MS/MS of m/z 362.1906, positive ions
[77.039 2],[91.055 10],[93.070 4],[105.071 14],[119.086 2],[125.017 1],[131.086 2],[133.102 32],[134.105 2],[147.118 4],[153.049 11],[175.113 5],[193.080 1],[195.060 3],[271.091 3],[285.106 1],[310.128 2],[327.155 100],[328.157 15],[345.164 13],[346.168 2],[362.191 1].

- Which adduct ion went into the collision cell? [M+NH4]+
- Deduce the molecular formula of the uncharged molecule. C19H24N2O2S
- Resolved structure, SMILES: C1C2CC3CC(O)(C2)CC1(CC(=O)Nc1sc(CC)cc1C#N)C3
- Instrument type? Bruker timsTOF Pro 2
- Collision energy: stepped 20/40/60 eV
- Collision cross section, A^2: 189.2
